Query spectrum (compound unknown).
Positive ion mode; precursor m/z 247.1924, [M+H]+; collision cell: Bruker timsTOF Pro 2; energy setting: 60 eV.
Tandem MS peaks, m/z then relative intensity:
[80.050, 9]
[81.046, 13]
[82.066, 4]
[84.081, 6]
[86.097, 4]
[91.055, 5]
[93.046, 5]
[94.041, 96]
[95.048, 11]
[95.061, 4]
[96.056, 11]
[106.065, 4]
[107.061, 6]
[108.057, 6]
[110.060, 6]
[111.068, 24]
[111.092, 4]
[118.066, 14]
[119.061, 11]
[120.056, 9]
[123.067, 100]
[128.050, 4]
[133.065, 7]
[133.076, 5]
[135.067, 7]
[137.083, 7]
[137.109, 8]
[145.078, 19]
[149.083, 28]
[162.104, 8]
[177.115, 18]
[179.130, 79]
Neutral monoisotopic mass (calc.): 246.1844
Formula, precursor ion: C14H23N4+
Main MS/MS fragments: 179.130 C9H15N4+; 149.083 C7H9N4+; 145.078 C9H9N2+; 123.067 C5H7N4+; 94.041 C4H4N3+
Interpret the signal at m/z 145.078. C9H9N2+
How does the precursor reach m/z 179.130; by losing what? C5H8
Elemental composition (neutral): C14H22N4
Unsaturation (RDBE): 6
Which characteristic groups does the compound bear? aniline nitrogen, piperidine, pyrimidine
SMILES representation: c1cc(N2CCCCC2)nc(NC2CCCC2)n1
Identity: N-cyclopentyl-4-(piperidin-1-yl)pyrimidin-2-amine
